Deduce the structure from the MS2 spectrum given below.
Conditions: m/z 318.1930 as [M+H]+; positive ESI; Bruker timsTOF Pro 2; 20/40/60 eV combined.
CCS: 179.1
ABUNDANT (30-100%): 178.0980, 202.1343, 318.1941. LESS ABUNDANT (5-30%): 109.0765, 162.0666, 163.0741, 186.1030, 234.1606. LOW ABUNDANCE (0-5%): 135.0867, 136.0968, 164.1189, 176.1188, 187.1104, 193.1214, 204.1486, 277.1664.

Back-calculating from [M+H]+, 318.1930 - 1.0073 yields a neutral mass of 317.1857 Da.
There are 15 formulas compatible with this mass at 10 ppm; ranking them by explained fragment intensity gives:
C16H23N5O2 +1.7 ppm, 81%
C11H21F2N9 -9.7 ppm, 50%
C14H22F3N5 +9.4 ppm, 29%
The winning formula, C16H23N5O2, shows a +1.7 ppm deviation and RDBE 8.
How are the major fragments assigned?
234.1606 C13H20N3O+, loss of C3H4N2O
202.1343 C12H16N3+, loss of C4H8N2O2
186.1030 C11H12N3+, loss of C5H12N2O2
178.0980 C9H12N3O+, loss of C7H12N2O
162.0666 C8H8N3O+, loss of C8H16N2O
Fragment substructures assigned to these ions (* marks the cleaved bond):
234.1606 *C1CC(OC)CN1c1cc(C)nc(C(C)C)n1
202.1343 *C1CC(*)N(c2cc(C)nc(C(C)C)n2)C1
Structure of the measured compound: 4-[(2R,4S)-4-methoxy-2-(5-methyl-1,3,4-oxadiazol-2-yl)pyrrolidin-1-yl]-6-methyl-2-(propan-2-yl)pyrimidine, C16H23N5O2, COC1CC(c2nnc(C)o2)N(c2cc(C)nc(C(C)C)n2)C1.
